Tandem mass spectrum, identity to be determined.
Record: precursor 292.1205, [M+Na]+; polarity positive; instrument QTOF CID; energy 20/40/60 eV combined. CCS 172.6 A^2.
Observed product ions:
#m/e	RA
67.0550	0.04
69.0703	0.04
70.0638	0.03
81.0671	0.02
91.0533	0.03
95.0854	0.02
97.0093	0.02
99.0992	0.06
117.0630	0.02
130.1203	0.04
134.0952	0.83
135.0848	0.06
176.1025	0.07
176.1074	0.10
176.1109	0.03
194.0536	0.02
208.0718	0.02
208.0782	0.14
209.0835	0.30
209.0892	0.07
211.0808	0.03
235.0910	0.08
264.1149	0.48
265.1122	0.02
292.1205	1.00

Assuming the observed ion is [M+Na]+, M is 292.1205 - 22.9892 = 269.1313 Da.
Accurate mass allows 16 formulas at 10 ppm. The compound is C11H19N5OS (+0.9 ppm, 5 rings plus double bonds).
Subformula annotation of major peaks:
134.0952 C7H13NNa+, loss of C4H6N4OS
69.0703 C5H9+, loss of C6H10N5NaOS
67.0550 C5H7+, loss of C6H12N5NaOS
Hence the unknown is CN(C(=O)CSc1nnnn1C)C1CCCCC1, corresponding to C11H19N5OS.
